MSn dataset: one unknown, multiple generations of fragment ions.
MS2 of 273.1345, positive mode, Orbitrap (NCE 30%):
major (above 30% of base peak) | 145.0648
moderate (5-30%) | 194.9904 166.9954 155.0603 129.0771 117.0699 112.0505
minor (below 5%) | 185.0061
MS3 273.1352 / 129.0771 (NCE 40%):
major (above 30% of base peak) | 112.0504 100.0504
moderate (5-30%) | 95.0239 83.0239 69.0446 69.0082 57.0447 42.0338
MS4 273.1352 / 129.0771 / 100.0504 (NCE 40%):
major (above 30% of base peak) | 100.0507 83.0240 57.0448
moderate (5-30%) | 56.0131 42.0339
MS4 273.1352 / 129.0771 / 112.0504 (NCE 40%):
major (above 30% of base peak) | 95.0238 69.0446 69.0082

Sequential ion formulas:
C14H17N4O2+, minus C10H8O gives C4H9N4O+, minus CH3N gives C3H6N3O+
C14H17N4O2+, minus C10H8O gives C4H9N4O+, minus H3N gives C4H6N3O+
{"adduct": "[M+H]+", "formula": "C14H16N4O2", "smiles": "O=C(NCCc1n[nH]c(=O)[nH]1)C1CC1c1ccccc1"}
